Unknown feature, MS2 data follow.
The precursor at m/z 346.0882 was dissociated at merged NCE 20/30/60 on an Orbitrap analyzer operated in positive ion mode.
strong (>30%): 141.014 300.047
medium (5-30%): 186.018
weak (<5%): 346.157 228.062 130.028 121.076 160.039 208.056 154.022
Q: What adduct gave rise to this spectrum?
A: [M+H]+
Q: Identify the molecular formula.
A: C18H13F2NO4
Q: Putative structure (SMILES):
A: CCOC(=O)c1oc2ccccc2c1NC(=O)c1c(F)cccc1F
